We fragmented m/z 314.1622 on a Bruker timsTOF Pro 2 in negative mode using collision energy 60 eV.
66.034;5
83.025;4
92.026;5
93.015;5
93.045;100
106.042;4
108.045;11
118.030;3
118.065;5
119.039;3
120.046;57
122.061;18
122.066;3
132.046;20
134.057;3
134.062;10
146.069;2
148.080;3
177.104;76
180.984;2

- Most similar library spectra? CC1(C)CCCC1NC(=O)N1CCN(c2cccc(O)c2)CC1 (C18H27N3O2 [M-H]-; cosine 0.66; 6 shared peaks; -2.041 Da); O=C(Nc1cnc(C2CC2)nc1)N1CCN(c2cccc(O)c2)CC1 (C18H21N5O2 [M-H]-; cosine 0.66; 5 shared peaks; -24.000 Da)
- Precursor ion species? [M-H]-
- Monoisotopic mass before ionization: 315.1695
- Suggest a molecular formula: C16H21N5O2
- Which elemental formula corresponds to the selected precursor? C16H20N5O2-
- Please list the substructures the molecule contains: phenol, aniline nitrogen, urea, benzene ring, piperazine, pyrazole
- Annotated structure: c1cc(O)cc(N2CCN(C(=O)NC(C)c3cn[nH]c3)CC2)c1
